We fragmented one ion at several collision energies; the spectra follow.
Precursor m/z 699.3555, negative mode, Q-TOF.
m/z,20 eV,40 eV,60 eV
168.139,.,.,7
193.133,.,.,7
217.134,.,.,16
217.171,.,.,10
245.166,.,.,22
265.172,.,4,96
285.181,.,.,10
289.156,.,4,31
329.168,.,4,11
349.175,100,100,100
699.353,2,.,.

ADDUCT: [2M-H]-
FRAGMENTS: 349.175 C16H24F3N2O3-; 329.168 C16H23F2N2O3-; 289.156 C16H21N2O3-; 265.172 C15H22FN2O-; 245.166 C15H21N2O-; 217.171 C14H21N2-; 217.134 C13H17N2O-
FORMULA: C16H25F3N2O3
SMILES: O=C(CN1CC(C(=O)O)C(C(F)(F)F)C1)NCCC1CCCCC1
NAME: (3S,4S)-1-{[(2-cyclohexylethyl)carbamoyl]methyl}-4-(trifluoromethyl)pyrrolidine-3-carboxylic acid
